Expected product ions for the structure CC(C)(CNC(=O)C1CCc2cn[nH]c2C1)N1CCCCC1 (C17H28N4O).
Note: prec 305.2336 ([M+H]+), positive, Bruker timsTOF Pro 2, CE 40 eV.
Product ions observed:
121.0770 | 100
149.0719 | 22
86.0968 | 10
220.1453 | 10
72.0812 | 9
94.0658 | 5
